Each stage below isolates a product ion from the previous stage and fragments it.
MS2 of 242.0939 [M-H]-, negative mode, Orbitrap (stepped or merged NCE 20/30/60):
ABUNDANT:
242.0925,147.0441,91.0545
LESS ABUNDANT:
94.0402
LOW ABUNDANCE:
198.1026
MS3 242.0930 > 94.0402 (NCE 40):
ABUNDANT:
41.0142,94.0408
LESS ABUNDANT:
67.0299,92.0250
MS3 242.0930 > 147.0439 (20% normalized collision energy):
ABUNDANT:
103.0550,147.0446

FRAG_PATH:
C13H12N3O2- -(C9H8O2)-> C4H4N3-
C13H12N3O2- -(C6H7O)-> C7H5N3O-
1. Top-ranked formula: C13H13N3O2
2. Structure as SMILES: O=C(O)C(Cc1ccccc1)Nc1ncccn1
